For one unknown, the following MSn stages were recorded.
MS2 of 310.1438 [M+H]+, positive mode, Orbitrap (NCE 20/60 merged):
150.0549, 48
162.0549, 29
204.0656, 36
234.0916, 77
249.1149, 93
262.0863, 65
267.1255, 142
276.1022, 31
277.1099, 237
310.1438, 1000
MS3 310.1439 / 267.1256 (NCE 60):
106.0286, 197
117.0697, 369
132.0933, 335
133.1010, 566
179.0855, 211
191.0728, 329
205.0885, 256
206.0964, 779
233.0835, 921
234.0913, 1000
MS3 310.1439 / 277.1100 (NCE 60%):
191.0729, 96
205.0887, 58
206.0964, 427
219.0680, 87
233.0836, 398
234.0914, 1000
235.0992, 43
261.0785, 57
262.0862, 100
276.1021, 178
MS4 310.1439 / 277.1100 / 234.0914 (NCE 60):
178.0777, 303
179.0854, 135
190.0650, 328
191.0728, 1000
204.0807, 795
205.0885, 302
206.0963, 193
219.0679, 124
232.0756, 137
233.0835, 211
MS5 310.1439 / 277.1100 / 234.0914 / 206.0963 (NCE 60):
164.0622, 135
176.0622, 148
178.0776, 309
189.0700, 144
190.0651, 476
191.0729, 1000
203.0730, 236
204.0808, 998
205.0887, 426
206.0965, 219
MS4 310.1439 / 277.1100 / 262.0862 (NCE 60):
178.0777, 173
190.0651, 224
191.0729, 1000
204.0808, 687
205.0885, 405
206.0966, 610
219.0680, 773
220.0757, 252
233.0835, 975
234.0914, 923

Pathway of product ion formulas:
C19H20NO3+, minus C2H3O gives C17H17NO2+
C19H20NO3+, minus CH5O gives C18H15NO2+, minus C2H3O gives C16H12NO+, minus CO gives C15H12N+
C19H20NO3+, minus CH5O gives C18H15NO2+, minus CH3 gives C17H12NO2+
1. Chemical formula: C19H19NO3
2. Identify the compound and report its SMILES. COc1ccc2c(=O)c(-c3c(C)cc(C)cc3C)c(O)[nH]c2c1
